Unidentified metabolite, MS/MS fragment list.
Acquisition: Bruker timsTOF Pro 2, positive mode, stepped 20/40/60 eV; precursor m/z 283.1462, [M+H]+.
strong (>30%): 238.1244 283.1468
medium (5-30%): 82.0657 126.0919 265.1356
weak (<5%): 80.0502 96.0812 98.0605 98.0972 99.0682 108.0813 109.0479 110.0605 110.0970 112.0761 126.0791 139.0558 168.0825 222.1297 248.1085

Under [M+H]+, neutral M equals 283.1462 - 1.0073 = 282.1389 Da.
Searched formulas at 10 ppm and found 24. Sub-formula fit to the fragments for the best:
C14H19FN2O3 +3.4 ppm, 95%
C8H20FN6O2P +7.0 ppm, 92%
C17H18N2O2 +7.4 ppm, 86%
Scoring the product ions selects C14H19FN2O3 (mass error +3.4 ppm, RDBE 6).
How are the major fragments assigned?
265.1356 C14H18FN2O2+, loss of water (H2O)
238.1244 C13H17FNO2+, loss of formamide (or NH3 + CO) (CH3NO)
222.1297 C13H17FNO+, loss of CH3NO2
168.0825 C9H11FNO+, loss of C5H9NO2
126.0919 C7H12NO+, loss of C7H8FNO2
126.0791 C6H10N2O+, loss of C8H10FO2
110.0970 C7H12N+, loss of C7H8FNO3
99.0682 C5H9NO+, loss of C9H11FNO2
82.0657 C5H8N+, loss of C9H12FNO3
Bond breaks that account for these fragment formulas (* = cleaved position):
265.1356 *C1(C(N)=O)CCCN(CCOc2ccccc2F)C1
238.1244 *C1(O)CCCN(CCOc2ccccc2F)C1
222.1297 *C1(*)CCCN(CCOc2ccccc2F)C1
126.0919 *CCN1CCCC(*)(O)C1
The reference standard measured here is 1-[2-(2-fluorophenoxy)ethyl]-3-hydroxypiperidine-3-carboxamide, C14H19FN2O3, NC(=O)C1(O)CCCN(CCOc2ccccc2F)C1.
